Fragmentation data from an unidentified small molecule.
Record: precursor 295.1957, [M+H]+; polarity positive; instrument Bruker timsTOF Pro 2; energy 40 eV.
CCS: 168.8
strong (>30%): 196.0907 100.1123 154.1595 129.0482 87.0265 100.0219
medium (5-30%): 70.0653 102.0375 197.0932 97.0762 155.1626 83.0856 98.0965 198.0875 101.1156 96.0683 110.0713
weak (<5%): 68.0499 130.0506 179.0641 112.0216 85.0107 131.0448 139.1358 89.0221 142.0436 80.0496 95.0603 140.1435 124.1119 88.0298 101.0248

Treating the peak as [M+H]+ leaves a neutral of 295.1957 - 1.0073 = 294.1884 Da.
Formula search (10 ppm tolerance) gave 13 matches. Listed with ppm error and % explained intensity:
C12H27FN4OS -1.8 ppm, 68%
C15H26N4S +2.1 ppm, 91%
C14H28ClFN2O +3.4 ppm, 56%
C13H28FN2O2P +4.0 ppm, 69%
Of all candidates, C15H26N4S explains the product ions best (+2.1 ppm, RDBE 5).
Breaking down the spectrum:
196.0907 C9H14N3S+, loss of C6H13N
154.1595 C10H20N+, loss of C5H7N3S
100.1123 C6H14N+, loss of C9H13N3S
98.0965 C6H12N+, loss of C9H15N3S
97.0762 C5H9N2+, loss of C10H18N2S
96.0683 C5H8N2+, loss of C10H19N2S
83.0856 C6H11+, loss of C9H16N4S
70.0653 C4H8N+, loss of C11H19N3S
68.0499 C4H6N+, loss of C11H21N3S
Give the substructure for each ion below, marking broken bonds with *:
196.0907 *C(C)(C)CNc1nc(C2CC2)ns1
154.1595 *CC(C)(C)N1CCCC(C)C1
100.1123 *N1CCCC(C)C1
98.0965 *N1CCCC(C)C1
Confirmed: C1(c2nsc(NCC(C)(C)N3CCCC(C)C3)n2)CC1 (C15H26N4S).
